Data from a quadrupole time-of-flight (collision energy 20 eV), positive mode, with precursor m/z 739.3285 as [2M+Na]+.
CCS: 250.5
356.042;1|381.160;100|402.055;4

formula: C20H23FN2O3
